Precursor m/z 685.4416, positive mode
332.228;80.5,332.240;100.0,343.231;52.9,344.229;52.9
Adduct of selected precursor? [2M+Na]+
Candidate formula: C19H29N3O2
Total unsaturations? 7
MS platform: Bruker timsTOF Pro 2
Which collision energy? 40 eV
Collision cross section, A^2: 254.6
